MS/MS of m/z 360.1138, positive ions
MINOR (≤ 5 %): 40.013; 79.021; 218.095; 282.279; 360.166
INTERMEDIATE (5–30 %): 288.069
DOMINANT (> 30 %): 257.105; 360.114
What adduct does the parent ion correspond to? [M+Na]+
Candidate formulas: C18H21ClFNO2 (+0.3 ppm), C19H19N3OS (-0.9 ppm), C13H24ClF4NS (-2.5 ppm); 28 CHNOPSFCl formulas within 5 ppm
Based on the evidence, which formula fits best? C19H19N3OS
Assign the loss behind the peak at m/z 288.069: C3H6NO
Molecular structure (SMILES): c1ccc(C)c(-n2c(-c3ccccc3)cnc2SCC(=O)NC)c1
Instrument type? Orbitrap ID-X
CE: merged NCE 20/30/60
